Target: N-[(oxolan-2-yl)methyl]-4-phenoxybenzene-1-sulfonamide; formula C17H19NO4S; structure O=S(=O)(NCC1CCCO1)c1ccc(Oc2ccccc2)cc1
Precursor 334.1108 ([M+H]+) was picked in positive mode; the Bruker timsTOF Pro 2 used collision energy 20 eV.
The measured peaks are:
233.027:999[C12H9O3S+] 84.081:874[C5H10N+] 334.111:195[C17H20NO4S+] 197.071:128 250.054:125[C12H12NO3S+] 185.060:118 217.032:85[C12H9O2S+] 169.065:84[C12H9O+]
Collision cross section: 180.6
